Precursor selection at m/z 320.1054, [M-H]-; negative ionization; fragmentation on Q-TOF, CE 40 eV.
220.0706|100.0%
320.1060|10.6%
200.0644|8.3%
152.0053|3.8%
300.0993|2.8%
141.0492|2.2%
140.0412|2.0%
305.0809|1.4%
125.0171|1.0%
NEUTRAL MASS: 321.1123
CANDIDATE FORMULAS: C13H18F3N3OS (+1.3 ppm), C11H21ClN5O2P (+1.7 ppm), C11H22ClF2NO5 (-8.7 ppm); 52 CHNOPSFCl formulas within 10 ppm
FORMULA: C13H18F3N3OS
FRAGMENTS: 152.0053 C6H4N2OS-
SMILES: C1CC(C(F)(F)F)CCN1C(=O)Nc1ncc(C(C)C)s1
